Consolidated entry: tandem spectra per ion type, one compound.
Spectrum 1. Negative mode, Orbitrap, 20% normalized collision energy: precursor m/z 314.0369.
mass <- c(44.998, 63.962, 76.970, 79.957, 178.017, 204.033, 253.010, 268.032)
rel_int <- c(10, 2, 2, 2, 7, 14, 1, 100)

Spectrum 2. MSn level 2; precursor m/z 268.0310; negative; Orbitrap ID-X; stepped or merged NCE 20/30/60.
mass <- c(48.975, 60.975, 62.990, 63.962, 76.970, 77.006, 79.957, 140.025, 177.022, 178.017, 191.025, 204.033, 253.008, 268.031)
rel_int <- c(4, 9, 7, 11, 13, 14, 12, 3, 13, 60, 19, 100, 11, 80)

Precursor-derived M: 269.0387 from 314.0369 as [M+HCOO]-, 269.0383 from 268.0310 as [M-H]-.
Formula:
C11H12ClN3OS
Key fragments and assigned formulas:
from the [M-H]- precursor, 204.033 C10H7ClN3-, 191.025 C9H6ClN3-, 178.017 C8H5ClN3-, 177.022 C9H6ClN2-, 77.006 C2H5OS-
What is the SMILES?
C[S+]([O-])CCNc1ccc2cc(Cl)cnc2n1
